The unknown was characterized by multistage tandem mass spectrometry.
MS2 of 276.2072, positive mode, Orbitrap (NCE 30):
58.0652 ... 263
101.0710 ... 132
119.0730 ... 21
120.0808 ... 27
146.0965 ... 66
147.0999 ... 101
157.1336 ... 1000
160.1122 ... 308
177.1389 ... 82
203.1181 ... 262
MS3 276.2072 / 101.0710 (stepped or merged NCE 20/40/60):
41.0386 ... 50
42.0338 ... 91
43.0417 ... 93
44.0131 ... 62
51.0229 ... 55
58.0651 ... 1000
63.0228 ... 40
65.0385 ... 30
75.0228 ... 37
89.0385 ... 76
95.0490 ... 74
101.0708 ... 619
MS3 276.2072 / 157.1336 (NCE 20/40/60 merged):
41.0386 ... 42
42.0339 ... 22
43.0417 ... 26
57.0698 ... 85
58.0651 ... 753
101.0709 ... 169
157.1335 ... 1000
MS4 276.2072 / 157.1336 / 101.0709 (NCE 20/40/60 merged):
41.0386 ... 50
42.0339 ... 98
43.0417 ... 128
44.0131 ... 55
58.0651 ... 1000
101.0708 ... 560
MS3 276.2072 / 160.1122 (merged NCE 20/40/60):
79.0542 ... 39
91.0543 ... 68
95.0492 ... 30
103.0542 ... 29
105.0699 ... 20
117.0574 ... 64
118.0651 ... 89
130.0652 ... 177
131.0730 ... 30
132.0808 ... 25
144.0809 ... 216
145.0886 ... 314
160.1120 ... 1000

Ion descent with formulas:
C16H26N3O+, minus C12H17N gives C4H9N2O+
C16H26N3O+, minus C8H9N gives C8H17N2O+, minus C4H8 gives C4H9N2O+
C16H26N3O+, minus C5H12N2O gives C11H14N+
adduct	[M+H]+
formula	C16H25N3O
smiles	CCC(C)NC(=O)NCC(C)N1CCc2ccccc21
